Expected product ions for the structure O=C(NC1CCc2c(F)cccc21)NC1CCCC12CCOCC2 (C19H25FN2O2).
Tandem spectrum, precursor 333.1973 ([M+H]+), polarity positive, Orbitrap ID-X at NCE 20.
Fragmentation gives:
95.085,"11" [C7H11+];
121.101,"5" [C9H13+];
135.060,"49" [C9H8F+];
139.112,"46" [C9H15O+];
156.138,"100" [C9H18NO+];
182.118,"70" [C10H16NO2+];
199.144,"54" [C10H19N2O2+];
333.197,"13" [C19H26FN2O2+]
